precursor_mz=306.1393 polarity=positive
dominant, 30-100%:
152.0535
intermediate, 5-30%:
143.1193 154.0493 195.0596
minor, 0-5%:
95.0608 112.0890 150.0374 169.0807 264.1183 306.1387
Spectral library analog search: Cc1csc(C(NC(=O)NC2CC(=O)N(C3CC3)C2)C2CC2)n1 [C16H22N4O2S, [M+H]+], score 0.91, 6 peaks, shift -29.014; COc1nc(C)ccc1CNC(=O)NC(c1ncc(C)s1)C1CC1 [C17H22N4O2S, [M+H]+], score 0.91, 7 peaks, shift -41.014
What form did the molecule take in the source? [M+H]+
Which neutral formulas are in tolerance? C14H19N5OS (+3.3 ppm), C13H21ClFN3O2 (+4.6 ppm), C10H19N5O6 (-4.9 ppm), C16H17F2N3O (-6.4 ppm), C16H20ClN3O (+8.3 ppm); 27 CHNOPSFCl formulas within 10 ppm
Anyone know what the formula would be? C14H19N5OS
Label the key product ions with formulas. 195.0596 C9H11N2OS+, 169.0807 C8H13N2S+, 152.0535 C8H10NS+
Translate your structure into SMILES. Cc1csc(C(NC(=O)NCc2ccnn2C)C2CC2)n1
Which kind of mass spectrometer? Bruker timsTOF Pro 2
Collision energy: 20 eV
Collision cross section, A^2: 168.4
